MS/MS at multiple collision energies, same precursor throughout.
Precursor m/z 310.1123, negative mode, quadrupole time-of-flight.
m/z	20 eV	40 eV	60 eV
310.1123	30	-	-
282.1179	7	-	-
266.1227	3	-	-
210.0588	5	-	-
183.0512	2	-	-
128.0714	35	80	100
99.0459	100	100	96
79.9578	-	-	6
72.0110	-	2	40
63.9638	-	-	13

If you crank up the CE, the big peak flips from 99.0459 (C5H7O2-) to 128.0714 (C6H10NO2-).
{"adduct": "[M-H]-", "fragments": "128.0714 C6H10NO2-, 99.0459 C5H7O2-, 72.0110 C2H2NO2-, 63.9638 O2S-", "formula": "C15H21NO4S", "smiles": "N1(S(=O)(=O)Cc2ccc(CC)cc2)CC(C)(C)C1C(=O)O"}
